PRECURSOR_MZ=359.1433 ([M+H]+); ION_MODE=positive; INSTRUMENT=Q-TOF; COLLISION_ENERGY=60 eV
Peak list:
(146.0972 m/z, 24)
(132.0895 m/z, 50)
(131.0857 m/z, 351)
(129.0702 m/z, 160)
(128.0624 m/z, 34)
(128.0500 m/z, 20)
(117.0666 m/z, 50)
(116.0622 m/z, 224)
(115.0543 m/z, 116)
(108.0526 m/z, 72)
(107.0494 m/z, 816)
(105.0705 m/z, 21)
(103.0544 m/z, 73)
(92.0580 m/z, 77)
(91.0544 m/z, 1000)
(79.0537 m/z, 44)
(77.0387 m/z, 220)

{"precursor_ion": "C19H23N2O3S+", "fragments": "131.0857 C10H11+, 129.0702 C10H9+, 116.0622 C9H8+, 91.0544 C7H7+, 77.0387 C6H5+", "diagnostic_ions": "91.0544 = benzyl/tropylium, 77.0387 = phenyl", "formula": "C19H22N2O3S", "smiles": "CS(=O)(=O)c1ccc(CNC(=O)N2CCC(c3ccccc3)C2)cc1"}
